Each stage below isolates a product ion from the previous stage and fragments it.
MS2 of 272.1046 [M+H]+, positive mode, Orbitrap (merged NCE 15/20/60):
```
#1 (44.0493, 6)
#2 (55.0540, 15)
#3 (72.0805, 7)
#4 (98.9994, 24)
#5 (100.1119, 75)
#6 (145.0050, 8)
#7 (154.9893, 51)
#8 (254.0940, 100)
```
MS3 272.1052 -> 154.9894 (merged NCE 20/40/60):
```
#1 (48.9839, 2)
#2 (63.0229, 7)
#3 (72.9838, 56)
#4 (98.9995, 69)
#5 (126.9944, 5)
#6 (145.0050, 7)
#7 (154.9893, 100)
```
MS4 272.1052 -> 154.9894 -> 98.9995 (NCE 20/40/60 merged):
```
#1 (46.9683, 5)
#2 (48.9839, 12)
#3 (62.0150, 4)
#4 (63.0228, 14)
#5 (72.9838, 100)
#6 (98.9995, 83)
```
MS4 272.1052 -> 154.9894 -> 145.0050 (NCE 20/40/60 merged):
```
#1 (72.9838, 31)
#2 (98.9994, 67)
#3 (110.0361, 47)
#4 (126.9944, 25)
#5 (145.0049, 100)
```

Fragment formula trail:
C13H19ClNO3+ -(C6H15NO)-> C7H4ClO2+ -(C2O2)-> C5H4Cl+
Write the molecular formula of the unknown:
C13H18ClNO3
Candidate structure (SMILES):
CCN(CC(C)(C)O)C(=O)c1cc(Cl)ccc1O
